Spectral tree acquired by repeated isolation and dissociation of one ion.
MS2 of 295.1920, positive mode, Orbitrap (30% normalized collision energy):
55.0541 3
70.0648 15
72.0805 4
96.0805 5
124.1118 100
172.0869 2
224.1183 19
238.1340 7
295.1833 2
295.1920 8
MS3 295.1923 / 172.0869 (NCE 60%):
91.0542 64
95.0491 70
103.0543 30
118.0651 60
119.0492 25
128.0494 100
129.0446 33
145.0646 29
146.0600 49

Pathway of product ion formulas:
C18H23N4+, minus C8H13N gives C10H10N3+
{"adduct": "[M+H]+", "formula": "C18H22N4", "smiles": "c1ccc(-c2cnc(NC3CCN(C4CC4)CC3)cn2)cc1"}
